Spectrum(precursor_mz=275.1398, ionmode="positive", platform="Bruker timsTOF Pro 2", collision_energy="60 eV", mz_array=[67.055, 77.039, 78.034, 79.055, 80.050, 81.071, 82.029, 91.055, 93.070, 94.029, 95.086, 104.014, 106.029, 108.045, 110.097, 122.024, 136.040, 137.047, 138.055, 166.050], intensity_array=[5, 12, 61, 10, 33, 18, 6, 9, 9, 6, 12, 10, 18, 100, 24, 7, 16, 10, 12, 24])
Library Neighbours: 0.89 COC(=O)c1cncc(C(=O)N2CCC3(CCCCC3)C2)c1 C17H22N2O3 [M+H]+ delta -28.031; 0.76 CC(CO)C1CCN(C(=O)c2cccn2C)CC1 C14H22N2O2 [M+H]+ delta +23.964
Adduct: [M+H]+
Candidate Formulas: C15H18N2O3 (+2.8 ppm), C12H22ClF3O (+5.1 ppm), C8H15FN8O2 (+8.5 ppm); 19 CHNOPSFCl formulas within 10 ppm
Formula: C15H18N2O3
Fragments: 166.050 C8H8NO3+; 136.040 C7H6NO2+; 110.097 C7H12N+; 108.045 C6H6NO+; 106.029 C6H4NO+; 81.071 C6H9+; 80.050 C5H6N+; 78.034 C5H4N+
Smiles: COC(=O)c1cncc(C(=O)N2CC3CCCC3C2)c1
